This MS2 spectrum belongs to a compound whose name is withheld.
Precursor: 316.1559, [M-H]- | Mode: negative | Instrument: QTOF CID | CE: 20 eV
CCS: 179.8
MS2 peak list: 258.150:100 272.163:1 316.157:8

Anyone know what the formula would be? C18H23NO4
In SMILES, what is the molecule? CC=CCC1CCCN(C(=O)c2ccc(OCC(=O)O)cc2)C1
Name: 2-{4-[3-(but-2-en-1-yl)piperidine-1-carbonyl]phenoxy}acetic acid
